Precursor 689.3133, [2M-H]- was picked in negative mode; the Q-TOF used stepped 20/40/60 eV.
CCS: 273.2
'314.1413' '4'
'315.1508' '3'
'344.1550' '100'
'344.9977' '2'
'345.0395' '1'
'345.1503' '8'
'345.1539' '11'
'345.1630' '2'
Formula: C17H20FN5O2
